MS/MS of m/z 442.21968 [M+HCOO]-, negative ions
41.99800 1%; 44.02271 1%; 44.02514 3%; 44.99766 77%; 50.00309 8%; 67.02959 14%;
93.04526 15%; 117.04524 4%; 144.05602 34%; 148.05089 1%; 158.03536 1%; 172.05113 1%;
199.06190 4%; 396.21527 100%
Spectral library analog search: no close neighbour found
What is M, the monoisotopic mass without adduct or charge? 397.2226
Write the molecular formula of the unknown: C20H27N7O2
Interpreted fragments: 396.21527 C20H26N7O2-, 199.06190 C10H7N4O-, 144.05602 C8H6N3-, 117.04524 C7H5N2-, 93.04526 C5H5N2-, 67.02959 C3H3N2-, 50.00309 C3N-
Losses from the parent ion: CH2O2 (formic acid from the adduct) to 396.21527
Structure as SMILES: O=C(CN1CCN(C(=O)NCc2cccnc2-n2ccnc2)CC1)N1CCCC1
Instrument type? Orbitrap ID-X
Collision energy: stepped or merged NCE 15/20/60
